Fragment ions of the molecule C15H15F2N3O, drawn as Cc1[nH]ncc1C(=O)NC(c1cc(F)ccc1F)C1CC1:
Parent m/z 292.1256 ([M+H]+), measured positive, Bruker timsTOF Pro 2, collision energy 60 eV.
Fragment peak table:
68.0134 Th, 3
83.0607 Th, 6 = C4H7N2+
101.0204 Th, 8
107.0302 Th, 6
109.0403 Th, 13 = C5H5N2O+
119.0303 Th, 3
127.0363 Th, 100 = C7H5F2+
146.0538 Th, 8
151.0363 Th, 9 = C9H5F2+
152.0439 Th, 5 = C9H6F2+
